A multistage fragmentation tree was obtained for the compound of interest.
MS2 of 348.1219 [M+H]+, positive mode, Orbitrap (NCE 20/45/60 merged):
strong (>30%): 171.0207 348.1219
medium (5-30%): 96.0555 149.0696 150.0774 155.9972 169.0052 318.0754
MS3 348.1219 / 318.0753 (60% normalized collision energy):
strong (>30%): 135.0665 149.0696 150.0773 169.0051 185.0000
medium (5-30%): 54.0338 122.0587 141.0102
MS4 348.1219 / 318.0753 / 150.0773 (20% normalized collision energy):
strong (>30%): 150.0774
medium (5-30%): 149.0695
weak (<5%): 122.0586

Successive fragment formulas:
C16H19ClN5O2+, minus C2H6 gives C14H13ClN5O2+, minus C8H5ClO2 gives C6H8N5+
{"formula": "C16H18ClN5O2", "smiles": "CCOc1c(Cl)cc(CNc2ccc3nc(C)nn3n2)cc1OC"}
